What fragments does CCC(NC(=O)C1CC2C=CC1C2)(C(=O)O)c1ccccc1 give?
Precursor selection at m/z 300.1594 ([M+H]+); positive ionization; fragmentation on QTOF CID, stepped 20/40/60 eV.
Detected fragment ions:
Peak m/z,Height %
72.045,10
77.039,31
79.055,40
91.055,55
93.071,83
107.050,54
115.055,13
117.070,28
119.086,4
121.065,37
134.097,100
135.081,24
138.092,16
145.065,6
163.076,52
180.102,44
188.107,21
216.102,6
234.113,44
300.160,12
